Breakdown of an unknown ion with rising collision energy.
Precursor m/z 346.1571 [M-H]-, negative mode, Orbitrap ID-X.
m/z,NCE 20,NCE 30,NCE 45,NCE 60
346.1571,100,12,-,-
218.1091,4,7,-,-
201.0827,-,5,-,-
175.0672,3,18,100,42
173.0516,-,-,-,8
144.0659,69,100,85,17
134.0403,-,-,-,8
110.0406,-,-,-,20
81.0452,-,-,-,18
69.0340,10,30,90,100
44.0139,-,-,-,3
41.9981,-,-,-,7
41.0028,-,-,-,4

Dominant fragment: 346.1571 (C18H21FN3O3-) at low energy, 69.0340 (C4H5O-) at high energy.
Peak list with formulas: 175.0672 C10H8FN2-, 144.0659 C6H10NO3-, 81.0452 C4H5N2-, 69.0340 C4H5O-
Give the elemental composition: C18H22FN3O3
What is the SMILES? Cc1c(C(C)NC(=O)C2(O)CCOCC2)cnn1-c1ccc(F)cc1
